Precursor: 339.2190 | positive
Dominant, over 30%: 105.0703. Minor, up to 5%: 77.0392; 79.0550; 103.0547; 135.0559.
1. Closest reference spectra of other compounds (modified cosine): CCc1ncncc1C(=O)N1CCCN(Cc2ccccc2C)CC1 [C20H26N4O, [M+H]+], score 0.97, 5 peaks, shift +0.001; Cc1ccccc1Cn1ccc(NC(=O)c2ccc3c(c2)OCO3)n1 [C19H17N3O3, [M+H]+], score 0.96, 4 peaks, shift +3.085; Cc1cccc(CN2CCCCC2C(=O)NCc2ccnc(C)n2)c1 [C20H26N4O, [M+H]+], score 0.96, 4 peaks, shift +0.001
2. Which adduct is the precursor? [M+H]+
3. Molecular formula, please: C20H26N4O
4. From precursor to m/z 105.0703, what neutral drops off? C12H18N4O
5. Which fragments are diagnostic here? 77.0392 = phenyl
6. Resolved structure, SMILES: CCc1ncncc1C(=O)N1CCCN(Cc2ccc(C)cc2)CC1
7. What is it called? 1-(4-ethylpyrimidine-5-carbonyl)-4-[(4-methylphenyl)methyl]-1,4-diazepane
8. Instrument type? Bruker timsTOF Pro 2
9. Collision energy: 40 eV
10. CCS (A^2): 181.0
